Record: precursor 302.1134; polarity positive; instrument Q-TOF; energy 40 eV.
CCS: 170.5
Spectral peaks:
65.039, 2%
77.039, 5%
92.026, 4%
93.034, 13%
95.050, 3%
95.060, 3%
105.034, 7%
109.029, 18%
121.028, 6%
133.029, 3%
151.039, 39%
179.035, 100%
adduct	[M+H]+
formula	C15H15N3O4
smiles	O=C(O)COc1cccc(C(=O)N2CCc3[nH]ncc3C2)c1
